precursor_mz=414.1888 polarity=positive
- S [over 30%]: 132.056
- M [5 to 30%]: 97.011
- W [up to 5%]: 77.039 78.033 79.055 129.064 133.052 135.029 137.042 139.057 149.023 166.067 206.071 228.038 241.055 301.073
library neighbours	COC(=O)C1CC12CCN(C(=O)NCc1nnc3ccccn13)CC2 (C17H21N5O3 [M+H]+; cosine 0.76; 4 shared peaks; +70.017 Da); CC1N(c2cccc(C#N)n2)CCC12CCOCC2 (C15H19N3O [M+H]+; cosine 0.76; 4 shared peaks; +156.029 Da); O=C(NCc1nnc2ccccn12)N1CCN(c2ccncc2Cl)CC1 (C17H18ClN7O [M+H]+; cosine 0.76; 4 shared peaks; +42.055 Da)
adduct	[M+Na]+
formula	C22H25N5O2
precursor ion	C22H25N5NaO2+
rdbe	13
groups	amide; benzene ring; pyridine
name	N1-cyclohexyl-N1-methyl-N2-({[1,2,4]triazolo[4,3-a]pyridin-3-yl}methyl)benzene-1,2-dicarboxamide
smiles	CN(C(=O)c1ccccc1C(=O)NCc1nnc2ccccn12)C1CCCCC1
instrument	Bruker timsTOF Pro 2
collision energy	60 eV
ccs	199.0
